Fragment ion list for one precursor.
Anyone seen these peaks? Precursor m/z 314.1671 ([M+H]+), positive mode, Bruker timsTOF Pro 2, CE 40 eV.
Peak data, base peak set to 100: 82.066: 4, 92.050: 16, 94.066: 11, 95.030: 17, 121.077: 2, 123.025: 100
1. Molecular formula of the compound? C18H20FN3O
2. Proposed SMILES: O=C(c1ccc(F)cc1)N(Cc1cccnc1)CC1CCNC1
3. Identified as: 4-fluoro-N-[(pyridin-3-yl)methyl]-N-[(pyrrolidin-3-yl)methyl]benzamide
